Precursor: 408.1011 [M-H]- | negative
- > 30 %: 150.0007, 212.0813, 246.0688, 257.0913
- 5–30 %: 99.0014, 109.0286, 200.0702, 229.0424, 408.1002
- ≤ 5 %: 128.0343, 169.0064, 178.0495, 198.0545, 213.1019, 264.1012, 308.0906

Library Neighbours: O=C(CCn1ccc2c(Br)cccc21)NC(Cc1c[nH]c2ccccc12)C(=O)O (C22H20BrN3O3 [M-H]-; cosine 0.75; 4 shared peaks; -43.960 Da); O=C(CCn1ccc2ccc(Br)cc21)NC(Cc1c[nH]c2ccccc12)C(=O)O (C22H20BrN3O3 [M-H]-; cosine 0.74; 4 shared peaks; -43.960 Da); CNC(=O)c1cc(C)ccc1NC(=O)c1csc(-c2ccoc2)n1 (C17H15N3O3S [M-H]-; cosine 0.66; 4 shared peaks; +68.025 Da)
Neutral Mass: 409.1096
Formula: C21H19N3O4S
Precursor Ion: C21H18N3O4S-
Fragments: 257.0913 C14H13N2O3-, 150.0007 C7H4NOS-, 128.0343 C5H6NO3-
Instrument: Orbitrap ID-X
Collision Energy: 20% (normalized)
